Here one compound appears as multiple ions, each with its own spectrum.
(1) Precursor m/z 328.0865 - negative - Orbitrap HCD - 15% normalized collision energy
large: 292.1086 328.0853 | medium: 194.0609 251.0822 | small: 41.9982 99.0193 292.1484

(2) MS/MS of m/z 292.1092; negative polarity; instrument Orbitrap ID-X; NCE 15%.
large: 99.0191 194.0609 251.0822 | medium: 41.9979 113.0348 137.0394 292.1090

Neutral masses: 293.1171 from 328.0865 as [M+Cl]-, 293.1165 from 292.1092 as [M-H]-.
Formula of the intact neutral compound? C14H16FN3O3
Major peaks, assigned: from the [M-H]- precursor, 113.0348 C4H5N2O2-, 41.9979 CNO-
Give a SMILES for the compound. Cc1nocc1NC(=O)NCC(C)(O)c1ccc(F)cc1
